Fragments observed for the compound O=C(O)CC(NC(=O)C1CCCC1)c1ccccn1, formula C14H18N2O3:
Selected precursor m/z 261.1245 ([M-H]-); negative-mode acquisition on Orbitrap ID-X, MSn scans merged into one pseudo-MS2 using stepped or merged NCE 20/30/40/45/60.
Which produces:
41.998:76%; 104.051:5%; 112.077:100%; 165.067:3%; 217.135:6%; 261.124:38%
